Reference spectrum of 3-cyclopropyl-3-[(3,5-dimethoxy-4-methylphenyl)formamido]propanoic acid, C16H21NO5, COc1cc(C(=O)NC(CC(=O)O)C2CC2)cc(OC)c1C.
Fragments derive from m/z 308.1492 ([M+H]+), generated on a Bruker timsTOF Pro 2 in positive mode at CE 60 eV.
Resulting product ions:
Intense (30-100%): 136.0528, 121.0294, 91.0550 | Moderate (5-30%): 138.0684, 135.0447, 123.0812, 123.0457, 108.0579, 107.0496, 106.0415, 105.0343, 93.0341, 80.0633, 79.0547, 78.0468, 77.0395
